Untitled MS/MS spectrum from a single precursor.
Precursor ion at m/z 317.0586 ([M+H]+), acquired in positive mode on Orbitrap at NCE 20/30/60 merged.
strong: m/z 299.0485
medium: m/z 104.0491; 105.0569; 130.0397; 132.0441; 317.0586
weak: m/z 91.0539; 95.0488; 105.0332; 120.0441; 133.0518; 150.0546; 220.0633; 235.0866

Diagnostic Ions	105.0332 = benzoyl
Formula	C15H12N2O4S
Rdbe	11
Groups	carboxylic acid, aniline nitrogen, sulfonamide, benzene ring
Smiles	CN(C1=NS(=O)(=O)c2ccccc21)c1ccccc1C(=O)O
Name	2-[(1,1-dioxido-1,2-benzisothiazol-3-yl)(methyl)amino]benzoic acid
